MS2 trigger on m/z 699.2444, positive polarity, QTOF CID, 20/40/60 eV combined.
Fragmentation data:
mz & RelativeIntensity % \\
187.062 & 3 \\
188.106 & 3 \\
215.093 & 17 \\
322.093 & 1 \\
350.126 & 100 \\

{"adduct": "[2M+H]+", "formula": "C18H15N5O3", "precursor_ion": "C36H31N10O6+", "fragments": "350.126 C18H16N5O3+, 215.093 C11H11N4O+", "groups": "amide, benzene ring, furan", "smiles": "n1cn(CC)c(-c2cccc(NC(=O)c3cc(-c4ccco4)on3)c2)n1"}
